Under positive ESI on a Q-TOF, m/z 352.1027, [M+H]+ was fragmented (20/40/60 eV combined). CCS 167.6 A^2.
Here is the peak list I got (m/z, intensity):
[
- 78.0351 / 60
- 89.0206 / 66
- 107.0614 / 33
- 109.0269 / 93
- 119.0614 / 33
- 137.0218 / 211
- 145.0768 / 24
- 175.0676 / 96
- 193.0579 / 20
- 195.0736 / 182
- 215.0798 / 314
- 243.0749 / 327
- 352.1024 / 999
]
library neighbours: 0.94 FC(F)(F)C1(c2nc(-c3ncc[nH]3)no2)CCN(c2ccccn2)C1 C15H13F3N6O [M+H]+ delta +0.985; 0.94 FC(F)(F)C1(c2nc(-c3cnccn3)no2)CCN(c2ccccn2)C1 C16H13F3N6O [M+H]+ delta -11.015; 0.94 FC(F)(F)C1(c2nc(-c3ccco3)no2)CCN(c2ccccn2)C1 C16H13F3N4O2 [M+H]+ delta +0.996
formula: C15H12F3N5O2
smiles: FC(F)(F)C1(c2nc(-c3cocn3)no2)CCN(c2ccccn2)C1
